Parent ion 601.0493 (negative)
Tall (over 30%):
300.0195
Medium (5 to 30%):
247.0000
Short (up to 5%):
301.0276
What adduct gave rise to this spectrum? [2M-H]-
Composition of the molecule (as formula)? C13H13Cl2NO3
MS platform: Bruker timsTOF Pro 2
Energy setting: 20 eV
Collision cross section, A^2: 213.0
